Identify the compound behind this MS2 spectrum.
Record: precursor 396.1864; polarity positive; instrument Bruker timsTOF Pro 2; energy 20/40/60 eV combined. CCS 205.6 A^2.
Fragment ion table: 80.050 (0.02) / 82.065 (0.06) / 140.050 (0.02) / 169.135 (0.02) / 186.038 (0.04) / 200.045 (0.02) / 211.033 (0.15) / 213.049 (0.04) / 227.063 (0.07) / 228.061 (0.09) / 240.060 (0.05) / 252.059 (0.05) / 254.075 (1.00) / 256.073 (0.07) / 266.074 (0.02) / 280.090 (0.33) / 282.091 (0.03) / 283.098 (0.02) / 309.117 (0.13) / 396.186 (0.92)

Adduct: [M+H]+
Formula: C21H25N5OS
Rdbe: 12
Smiles: CC(C)NC(=O)CN1CCN(c2ncnc3sc(-c4ccccc4)cc23)CC1
